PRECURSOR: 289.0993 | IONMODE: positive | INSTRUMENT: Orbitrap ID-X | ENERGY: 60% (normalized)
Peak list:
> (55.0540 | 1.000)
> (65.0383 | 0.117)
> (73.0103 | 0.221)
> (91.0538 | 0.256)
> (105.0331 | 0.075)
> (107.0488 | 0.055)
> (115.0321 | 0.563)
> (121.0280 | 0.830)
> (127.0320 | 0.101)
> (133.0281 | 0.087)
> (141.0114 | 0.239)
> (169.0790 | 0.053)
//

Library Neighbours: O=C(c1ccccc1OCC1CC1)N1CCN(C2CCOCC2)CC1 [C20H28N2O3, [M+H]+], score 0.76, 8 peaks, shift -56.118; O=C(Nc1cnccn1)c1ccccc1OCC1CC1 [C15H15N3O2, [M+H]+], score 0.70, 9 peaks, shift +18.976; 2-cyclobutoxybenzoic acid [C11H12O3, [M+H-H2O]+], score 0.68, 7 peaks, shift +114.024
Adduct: [M+H]+
Neutral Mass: 288.0932
Candidate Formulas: C16H17O3P (+1.7 ppm), C7H15ClF2N6O2 (+2.5 ppm), C9H21ClN2O4S (+3.4 ppm), C15H16N2O2S (-4.3 ppm); 20 CHNOPSFCl formulas within 5 ppm
Formula: C15H16N2O2S
Fragments: 141.0114 C5H5N2OS+, 133.0281 C8H5O2+, 121.0280 C7H5O2+, 115.0321 C4H7N2S+, 105.0331 C7H5O+, 91.0538 C7H7+, 65.0383 C5H5+, 55.0540 C4H7+
Diagnostic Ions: 105.0331 = benzoyl
Rdbe: 9
Smiles: C1CC1COc1ccccc1C(=O)Nc1ncc(C)s1
